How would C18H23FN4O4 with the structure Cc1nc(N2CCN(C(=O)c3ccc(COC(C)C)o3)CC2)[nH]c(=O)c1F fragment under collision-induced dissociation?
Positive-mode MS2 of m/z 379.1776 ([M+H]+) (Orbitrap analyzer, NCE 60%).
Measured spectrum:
53.0384	317	C4H5+
69.0332	567	C4H5O+
81.0332	999	C5H5O+
97.0282	594	C5H5O2+
109.0282	400	C6H5O2+
167.0704	328	C9H11O3+
182.0726	486	C8H9FN3O+
209.0836	873	C9H10FN4O+
